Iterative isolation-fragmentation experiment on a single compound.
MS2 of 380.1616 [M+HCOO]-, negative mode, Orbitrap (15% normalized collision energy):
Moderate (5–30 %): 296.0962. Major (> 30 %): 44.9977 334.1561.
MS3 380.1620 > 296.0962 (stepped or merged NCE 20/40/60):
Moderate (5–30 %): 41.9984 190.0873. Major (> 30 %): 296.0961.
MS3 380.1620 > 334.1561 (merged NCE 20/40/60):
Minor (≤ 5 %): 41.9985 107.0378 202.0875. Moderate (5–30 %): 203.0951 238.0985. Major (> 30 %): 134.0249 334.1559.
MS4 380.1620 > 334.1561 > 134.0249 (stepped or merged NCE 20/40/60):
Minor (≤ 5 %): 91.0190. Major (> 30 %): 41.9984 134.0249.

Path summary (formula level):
C21H22N3O4- -(CH2O2)-> C20H20N3O2- -(C13H16N2)-> C7H4NO2-
1. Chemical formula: C20H21N3O2
2. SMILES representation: O=C(Nc1cccc(OCc2cn3ccccc3n2)c1)C1CCCC1
